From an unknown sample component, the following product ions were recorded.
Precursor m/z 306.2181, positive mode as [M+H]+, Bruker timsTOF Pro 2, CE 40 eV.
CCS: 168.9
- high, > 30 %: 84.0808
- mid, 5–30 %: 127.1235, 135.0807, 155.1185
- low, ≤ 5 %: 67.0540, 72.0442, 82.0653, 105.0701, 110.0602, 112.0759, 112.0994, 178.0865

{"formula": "C17H27N3O2", "groups": "methoxy, tertiary amine, urea, benzene ring, piperidine", "smiles": "COc1ccccc1CCNC(=O)N1CCCC(N(C)C)C1", "name": "3-(dimethylamino)-N-[2-(2-methoxyphenyl)ethyl]piperidine-1-carboxamide"}
